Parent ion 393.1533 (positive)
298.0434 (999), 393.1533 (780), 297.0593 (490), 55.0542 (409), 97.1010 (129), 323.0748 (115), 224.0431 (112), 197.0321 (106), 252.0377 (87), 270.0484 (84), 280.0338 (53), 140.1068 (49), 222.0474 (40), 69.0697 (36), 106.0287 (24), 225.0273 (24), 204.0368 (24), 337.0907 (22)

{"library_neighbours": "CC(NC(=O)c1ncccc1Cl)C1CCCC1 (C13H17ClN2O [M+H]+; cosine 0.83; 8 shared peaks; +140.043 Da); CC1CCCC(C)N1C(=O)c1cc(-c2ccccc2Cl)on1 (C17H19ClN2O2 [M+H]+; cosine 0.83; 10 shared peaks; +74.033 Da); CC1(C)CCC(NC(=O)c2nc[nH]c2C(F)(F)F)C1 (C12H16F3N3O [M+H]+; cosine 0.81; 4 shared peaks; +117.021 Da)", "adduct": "[M+H]+", "formula": "C19H19F3N4O2", "fragments": "298.0434 C15H6F2N3O2+, 297.0593 C12H8F3N4O2+, 55.0542 C4H7+", "smiles": "CC1CCCC(C)N1C(=O)c1cc2nc(-c3ccco3)cc(C(F)(F)F)n2n1", "instrument": "Orbitrap ID-X", "collision_energy": "merged NCE 20/30/60"}
